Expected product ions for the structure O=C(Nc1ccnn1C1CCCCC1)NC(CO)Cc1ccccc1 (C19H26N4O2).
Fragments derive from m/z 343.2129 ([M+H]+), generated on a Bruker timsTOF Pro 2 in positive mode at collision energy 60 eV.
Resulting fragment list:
82.040	4	C3H4N3+
84.056	20	C3H6N3+
91.054	100	C7H7+
105.070	8	C8H9+
110.035	31	C4H4N3O+
115.055	10	C9H7+
117.070	29	C9H9+
